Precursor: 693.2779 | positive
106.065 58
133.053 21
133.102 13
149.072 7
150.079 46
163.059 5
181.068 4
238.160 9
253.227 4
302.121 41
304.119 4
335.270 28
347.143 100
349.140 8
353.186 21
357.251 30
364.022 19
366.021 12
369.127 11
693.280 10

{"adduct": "[2M+H]+", "formula": "C18H22N2O3S", "fragments": "302.121 C17H20NO2S+; 150.079 C8H10N2O+; 106.065 C7H8N+", "rdbe": "9", "smiles": "CCc1cccc(CC)c1S(=O)(=O)Nc1ccc(CC(N)=O)cc1", "instrument": "Bruker timsTOF Pro 2", "collision_energy": "stepped 20/40/60 eV", "ccs": "256.4"}
